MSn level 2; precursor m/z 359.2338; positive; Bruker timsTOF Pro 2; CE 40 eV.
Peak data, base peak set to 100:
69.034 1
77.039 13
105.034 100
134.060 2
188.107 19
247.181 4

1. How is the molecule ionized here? [M+H]+
2. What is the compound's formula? C21H30N2O3
3. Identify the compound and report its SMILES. CCCN(C(=O)C1CCOC1C)C1CCN(C(=O)c2ccccc2)CC1
4. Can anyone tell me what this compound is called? N-(1-benzoylpiperidin-4-yl)-2-methyl-N-propyloxolane-3-carboxamide
